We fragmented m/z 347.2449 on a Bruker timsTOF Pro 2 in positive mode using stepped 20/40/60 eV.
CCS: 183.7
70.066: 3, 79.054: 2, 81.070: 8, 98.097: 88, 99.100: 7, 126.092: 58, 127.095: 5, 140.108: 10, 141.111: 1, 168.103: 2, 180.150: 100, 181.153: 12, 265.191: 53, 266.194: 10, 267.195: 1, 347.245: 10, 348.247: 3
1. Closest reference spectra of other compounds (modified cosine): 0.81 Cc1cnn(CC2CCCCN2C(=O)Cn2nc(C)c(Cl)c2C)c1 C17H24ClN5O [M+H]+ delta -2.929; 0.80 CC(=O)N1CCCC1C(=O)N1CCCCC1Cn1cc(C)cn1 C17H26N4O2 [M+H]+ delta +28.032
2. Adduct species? [M+H]+
3. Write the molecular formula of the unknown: C19H30N4O2
4. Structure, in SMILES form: CC(=O)NC(C(=O)N1CCCCC1Cn1cc(C)cn1)C1CCCC1
5. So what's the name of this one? N-(1-cyclopentyl-2-{2-[(4-methyl-1H-pyrazol-1-yl)methyl]piperidin-1-yl}-2-oxoethyl)acetamide
